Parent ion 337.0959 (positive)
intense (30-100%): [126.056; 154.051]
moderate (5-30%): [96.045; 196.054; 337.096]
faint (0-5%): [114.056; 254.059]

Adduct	[M+H]+
Neutral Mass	336.0877
Candidate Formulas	C16H17ClN2O4 (+2.8 ppm), C9H11F3N8O3 (-5.9 ppm), C15H14F2N4OS (+8.9 ppm), C12H13FN8OS (-9.2 ppm), C8H22FN4O3PS2 (+9.3 ppm); 97 CHNOPSFCl formulas within 10 ppm
Formula	C16H17ClN2O4
Precursor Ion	C16H18ClN2O4+
Fragments	154.051 C7H8NO3+; 126.056 C6H8NO2+; 96.045 C5H6NO+
Smiles	Cc1cc(COCC(=O)N2CC(C)Oc3ccc(Cl)cc32)no1
Instrument	Bruker timsTOF Pro 2
Collision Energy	20 eV
Ccs	177.4
